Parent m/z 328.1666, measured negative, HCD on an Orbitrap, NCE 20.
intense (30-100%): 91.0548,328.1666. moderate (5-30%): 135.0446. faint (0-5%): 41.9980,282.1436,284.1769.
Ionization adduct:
[M-H]-
Identify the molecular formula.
C18H23N3O3
RDBE:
9
Structure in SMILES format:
Cc1c(C(CC)NC(=O)Cc2cccc(C(=O)O)c2)c(C)nn1C
